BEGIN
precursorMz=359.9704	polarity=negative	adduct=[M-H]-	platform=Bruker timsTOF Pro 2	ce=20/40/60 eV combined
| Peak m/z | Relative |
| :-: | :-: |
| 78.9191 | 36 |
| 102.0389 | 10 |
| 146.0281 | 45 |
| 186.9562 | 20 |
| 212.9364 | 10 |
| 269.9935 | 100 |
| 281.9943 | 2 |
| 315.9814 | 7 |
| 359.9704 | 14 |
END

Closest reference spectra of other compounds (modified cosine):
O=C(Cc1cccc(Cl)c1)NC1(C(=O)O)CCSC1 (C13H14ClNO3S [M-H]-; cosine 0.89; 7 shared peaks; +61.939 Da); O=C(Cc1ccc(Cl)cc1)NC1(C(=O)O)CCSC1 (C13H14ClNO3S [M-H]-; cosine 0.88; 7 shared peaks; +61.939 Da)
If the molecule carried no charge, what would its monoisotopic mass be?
360.9784
Formula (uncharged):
C13H13BrFNO3S
Indicative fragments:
78.9191 = bromide
Unsaturation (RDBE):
7
Proposed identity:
3-[2-(3-bromo-4-fluorophenyl)acetamido]thiolane-3-carboxylic acid
Output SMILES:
O=C(Cc1ccc(F)c(Br)c1)NC1(C(=O)O)CCSC1
